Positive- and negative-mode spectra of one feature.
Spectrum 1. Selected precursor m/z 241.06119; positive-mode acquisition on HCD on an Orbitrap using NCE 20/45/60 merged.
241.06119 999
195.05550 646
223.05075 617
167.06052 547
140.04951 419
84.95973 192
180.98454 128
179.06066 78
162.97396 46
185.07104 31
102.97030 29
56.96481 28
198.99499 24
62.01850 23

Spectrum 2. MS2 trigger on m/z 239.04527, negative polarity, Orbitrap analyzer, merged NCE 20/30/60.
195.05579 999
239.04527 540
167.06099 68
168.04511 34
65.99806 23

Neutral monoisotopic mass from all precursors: 240.0539 from 241.06119 as [M+H]+, 240.0525 from 239.04527 as [M-H]-.
1. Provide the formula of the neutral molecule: C13H8N2O3
2. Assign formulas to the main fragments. from the [M+H]+ precursor, 223.05075 C13H7N2O2+, 195.05550 C12H7N2O+, 179.06066 C12H7N2+, 167.06052 C11H7N2+
3. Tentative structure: O=C(O)c1c[nH]c2c(ccc3cccnc32)c1=O
4. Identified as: 1,4-DPCA
